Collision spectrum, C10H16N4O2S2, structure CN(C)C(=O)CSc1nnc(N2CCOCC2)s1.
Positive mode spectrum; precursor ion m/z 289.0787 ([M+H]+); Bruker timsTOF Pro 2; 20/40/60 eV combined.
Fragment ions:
86.0058	9	C3H4NS+
90.0371	7	C3H8NS+
112.0634	3
114.0552	8
118.0327	4	C4H8NOS+
130.0326	23
140.0825	6
168.0775	12
172.0545	4	C6H10N3OS+
202.0104	7	C6H8N3OS2+
244.0217	100	C8H10N3O2S2+
246.0175	10
289.0788	4	C10H17N4O2S2+
Ion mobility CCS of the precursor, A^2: 162.4
